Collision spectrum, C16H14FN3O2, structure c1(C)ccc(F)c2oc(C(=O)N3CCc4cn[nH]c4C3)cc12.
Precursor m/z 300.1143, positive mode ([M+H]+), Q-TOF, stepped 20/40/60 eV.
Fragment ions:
peak_mz = 75.024, 80.050, 95.061, 101.039, 107.061, 121.045, 150.067, 177.035, 257.109, 300.115
Int. = 4, 11, 4, 13, 13, 50, 9, 94, 2, 100
